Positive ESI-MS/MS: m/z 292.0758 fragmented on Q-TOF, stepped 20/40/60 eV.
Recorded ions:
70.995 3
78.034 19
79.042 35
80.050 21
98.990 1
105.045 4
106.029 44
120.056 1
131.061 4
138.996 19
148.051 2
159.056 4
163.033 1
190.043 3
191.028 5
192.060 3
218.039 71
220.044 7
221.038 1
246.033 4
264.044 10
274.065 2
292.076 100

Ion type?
[M+H]+
Neutral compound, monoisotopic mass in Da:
291.0678
Which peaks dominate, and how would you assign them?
264.044 C11H10N3O3S+; 218.039 C10H8N3OS+; 138.996 C5H3N2OS+; 106.029 C6H4NO+; 105.045 C6H5N2+; 80.050 C5H6N+; 79.042 C5H5N+; 78.034 C5H4N+
Suggest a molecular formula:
C13H13N3O3S
Which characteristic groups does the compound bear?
ester, amide, pyridine, thiazole
Connectivity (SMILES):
CCOC(=O)Cc1csc(NC(=O)c2ccncc2)n1
